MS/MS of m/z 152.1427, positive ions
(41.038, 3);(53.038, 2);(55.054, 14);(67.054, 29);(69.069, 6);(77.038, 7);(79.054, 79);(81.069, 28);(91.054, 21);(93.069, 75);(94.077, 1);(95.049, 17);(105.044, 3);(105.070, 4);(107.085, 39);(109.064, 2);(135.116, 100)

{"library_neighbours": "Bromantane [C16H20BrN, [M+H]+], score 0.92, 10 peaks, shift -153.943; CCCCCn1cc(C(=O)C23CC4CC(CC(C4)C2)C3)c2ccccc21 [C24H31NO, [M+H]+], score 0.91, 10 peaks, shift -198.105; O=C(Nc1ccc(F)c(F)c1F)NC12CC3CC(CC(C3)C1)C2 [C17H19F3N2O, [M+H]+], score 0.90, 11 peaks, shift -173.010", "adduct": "[M+H]+", "candidate_formulas": "C10H17N (-4.5 ppm)", "formula": "C10H17N", "fragments": "135.116 C10H15+, 107.085 C8H11+, 93.069 C7H9+, 81.069 C6H9+, 79.054 C6H7+", "smiles": "NC12CC3CC(CC(C3)C1)C2", "name": "amantadine", "instrument": "Orbitrap ID-X", "collision_energy": "NCE 60%"}
